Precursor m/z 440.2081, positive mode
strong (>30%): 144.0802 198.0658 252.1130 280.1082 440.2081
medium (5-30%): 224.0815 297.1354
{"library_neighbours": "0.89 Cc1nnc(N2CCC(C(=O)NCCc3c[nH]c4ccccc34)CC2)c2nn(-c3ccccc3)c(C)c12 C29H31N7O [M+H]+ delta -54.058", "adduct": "[M+H]+", "formula": "C26H25N5O2", "fragments": "297.1354 C16H17N4O2+, 280.1082 C16H14N3O2+, 252.1130 C15H14N3O+, 198.0658 C11H8N3O+, 144.0802 C10H10N+", "smiles": "O=C(NCCc1c[nH]c2ccccc12)C1CCN(c2ncnc3c2oc2ccccc23)CC1", "instrument": "Orbitrap ID-X", "collision_energy": "45% (normalized)"}
